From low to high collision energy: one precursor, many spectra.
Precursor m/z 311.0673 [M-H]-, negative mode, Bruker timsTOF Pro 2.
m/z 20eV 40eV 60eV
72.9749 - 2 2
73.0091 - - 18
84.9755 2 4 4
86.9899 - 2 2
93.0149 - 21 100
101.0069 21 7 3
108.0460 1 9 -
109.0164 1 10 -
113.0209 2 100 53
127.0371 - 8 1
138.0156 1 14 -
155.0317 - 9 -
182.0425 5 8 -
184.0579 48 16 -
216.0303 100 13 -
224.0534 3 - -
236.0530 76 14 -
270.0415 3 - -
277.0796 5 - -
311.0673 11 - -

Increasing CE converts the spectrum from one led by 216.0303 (C9H8F2NOS-) to one led by 93.0149 (C6H2F-).
FORMULA: C14H14F2N2O2S
SMILES: n1occ(CSCC(=O)NCc2cc(F)cc(F)c2)c1C
